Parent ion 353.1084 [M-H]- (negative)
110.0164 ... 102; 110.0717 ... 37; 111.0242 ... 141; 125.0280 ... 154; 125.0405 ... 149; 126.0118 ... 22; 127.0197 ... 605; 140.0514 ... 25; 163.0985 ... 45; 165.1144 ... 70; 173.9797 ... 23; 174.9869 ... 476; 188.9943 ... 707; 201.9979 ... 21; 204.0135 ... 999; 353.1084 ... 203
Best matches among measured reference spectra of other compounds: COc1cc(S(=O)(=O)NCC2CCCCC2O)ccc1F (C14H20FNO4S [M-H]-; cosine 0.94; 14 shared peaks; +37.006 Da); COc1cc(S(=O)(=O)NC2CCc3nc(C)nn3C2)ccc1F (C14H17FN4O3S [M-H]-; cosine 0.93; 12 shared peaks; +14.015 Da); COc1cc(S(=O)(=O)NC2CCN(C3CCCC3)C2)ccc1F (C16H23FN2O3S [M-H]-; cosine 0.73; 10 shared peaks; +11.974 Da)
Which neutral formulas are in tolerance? C11H23F4N2O2PS (+0.8 ppm), C15H19FN4O3S (-1.4 ppm), C11H21F3O9 (+5.4 ppm); 96 CHNOPSFCl formulas within 10 ppm
Empirical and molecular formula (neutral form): C15H19FN4O3S
Ion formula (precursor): C15H18FN4O3S-
Which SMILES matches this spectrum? CCc1nc2n(n1)CC(NS(=O)(=O)c1ccc(F)c(OC)c1)CC2
Instrument: Bruker timsTOF Pro 2
CE: 40 eV
Collision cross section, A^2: 184.5
